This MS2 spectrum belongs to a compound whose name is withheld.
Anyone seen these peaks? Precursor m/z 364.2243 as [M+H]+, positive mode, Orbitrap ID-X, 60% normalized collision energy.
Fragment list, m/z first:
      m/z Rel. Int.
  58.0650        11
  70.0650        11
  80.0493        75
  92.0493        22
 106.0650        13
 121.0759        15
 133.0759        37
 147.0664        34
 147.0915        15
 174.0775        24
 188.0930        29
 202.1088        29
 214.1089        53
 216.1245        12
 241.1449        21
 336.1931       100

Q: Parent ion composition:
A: C20H26N7+
Q: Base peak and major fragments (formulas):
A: 336.1931 C18H22N7+; 214.1089 C11H12N5+; 147.0664 C7H7N4+; 133.0759 C8H9N2+; 80.0493 C5H6N+
Q: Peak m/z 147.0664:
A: C7H7N4+
Q: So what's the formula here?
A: C20H25N7
Q: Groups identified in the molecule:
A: tertiary amine; aniline nitrogen; pyridine
Q: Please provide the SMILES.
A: c1cc(CN2CCCN(c3ccc4nnc(C5CCC5)n4n3)CC2)ccn1
